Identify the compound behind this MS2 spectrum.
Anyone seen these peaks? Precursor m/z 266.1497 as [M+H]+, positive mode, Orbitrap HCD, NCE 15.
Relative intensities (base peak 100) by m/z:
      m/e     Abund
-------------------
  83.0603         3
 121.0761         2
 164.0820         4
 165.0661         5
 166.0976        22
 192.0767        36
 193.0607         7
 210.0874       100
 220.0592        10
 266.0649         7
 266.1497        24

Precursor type [M+H]+; M(neutral) = 266.1497 - 1.0073 = 265.1424 Da.
5 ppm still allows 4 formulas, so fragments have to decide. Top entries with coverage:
C11H21F2N3S 0.0 ppm, 58%
C13H19N3O3 -0.8 ppm, 95%
C8H20ClN7O +2.4 ppm, 5%
C7H20N7O2P +3.1 ppm, 37%
With C13H19N3O3, the peak at m/z 192.0767 becomes C9H10N3O2+; with C11H21F2N3S it stays unassigned.
best_formula=C13H19N3O3 ppm_error=-0.8 rdbe=6
Product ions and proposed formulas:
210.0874 C9H12N3O3+, loss of butene (C4H8)
193.0607 C9H9N2O3+, loss of C4H11N
192.0767 C9H10N3O2+, loss of C4H10O
166.0976 C8H12N3O+, loss of C5H8O2
165.0661 C8H9N2O2+, loss of C5H11NO
164.0820 C8H10N3O+, loss of C5H10O2
83.0603 C4H7N2+, loss of C9H13NO3
Fragment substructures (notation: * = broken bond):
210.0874 *N1C(=O)CC(C(=O)O)C1c1cnn(C)c1
193.0607 *C(=O)CC(C(=O)O)C(*)c1cnn(C)c1
192.0767 *C(=O)C1CC(=O)N(*)C1c1cnn(C)c1
166.0976 *C1CC(=O)N(*)C1c1cnn(C)c1
Here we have 1-tert-butyl-2-(1-methyl-1H-pyrazol-4-yl)-5-oxopyrrolidine-3-carboxylic acid, C13H19N3O3, whose SMILES is Cn1cc(C2C(C(=O)O)CC(=O)N2C(C)(C)C)cn1.
